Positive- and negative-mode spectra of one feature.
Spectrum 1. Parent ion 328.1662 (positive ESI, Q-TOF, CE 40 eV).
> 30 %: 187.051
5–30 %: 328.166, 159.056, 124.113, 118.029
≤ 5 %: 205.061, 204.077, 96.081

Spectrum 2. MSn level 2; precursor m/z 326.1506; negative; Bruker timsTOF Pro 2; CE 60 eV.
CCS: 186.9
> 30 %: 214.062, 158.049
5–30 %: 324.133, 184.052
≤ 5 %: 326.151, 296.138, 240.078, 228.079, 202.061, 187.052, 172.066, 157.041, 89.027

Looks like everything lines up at 327.1589 from 328.1662 as [M+H]+, 327.1579 from 326.1506 as [M-H]- neutral.
formula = C18H21N3O3
fragments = from the [M+H]+ precursor, 187.051 C10H7N2O2+; 159.056 C9H7N2O+; 124.113 C8H14N+
smiles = Cc1nc2cc(C(=O)N3CCCCC34CCOC4)ccc2c(=O)[nH]1
